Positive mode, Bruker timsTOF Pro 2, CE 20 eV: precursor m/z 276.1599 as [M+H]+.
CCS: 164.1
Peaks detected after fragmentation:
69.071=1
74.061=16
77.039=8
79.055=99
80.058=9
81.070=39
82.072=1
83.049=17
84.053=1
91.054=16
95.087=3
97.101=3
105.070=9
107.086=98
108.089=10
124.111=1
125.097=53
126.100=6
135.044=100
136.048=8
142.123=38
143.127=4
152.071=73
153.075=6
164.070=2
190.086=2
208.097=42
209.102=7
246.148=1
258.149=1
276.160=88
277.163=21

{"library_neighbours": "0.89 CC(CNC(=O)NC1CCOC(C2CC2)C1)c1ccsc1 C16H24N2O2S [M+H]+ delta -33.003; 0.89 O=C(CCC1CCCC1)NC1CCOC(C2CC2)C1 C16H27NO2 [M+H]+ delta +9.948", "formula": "C16H21NO3", "fragments": "208.097 C11H14NO3+; 152.071 C8H10NO2+; 142.123 C8H16NO+; 135.044 C8H7O2+; 125.097 C8H13O+; 107.086 C8H11+; 81.070 C6H9+; 79.055 C6H7+", "groups": "amide, phenol, benzene ring", "smiles": "Cc1ccc(O)c(C(=O)NC2CCOC(C3CC3)C2)c1"}
